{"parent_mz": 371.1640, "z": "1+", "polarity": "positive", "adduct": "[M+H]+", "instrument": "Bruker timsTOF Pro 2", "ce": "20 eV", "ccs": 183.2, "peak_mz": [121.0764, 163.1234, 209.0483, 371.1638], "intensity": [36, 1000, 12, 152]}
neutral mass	370.1560
candidate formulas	C20H23ClN4O (+1.8 ppm), C17H29ClF2O2S (+6.0 ppm), C13H17F3N10 (-6.1 ppm); 84 CHNOPSFCl formulas within 10 ppm
formula	C20H23ClN4O
groups	amide, benzene ring, indole, pyrazole, aryl chloride
name	2-(4-chloro-1H-indol-3-yl)-N-[2-(propan-2-yl)-4,5,6,7-tetrahydro-2H-indazol-7-yl]acetamide
smiles	CC(C)n1cc2c(n1)C(NC(=O)Cc1c[nH]c3cccc(Cl)c13)CCC2
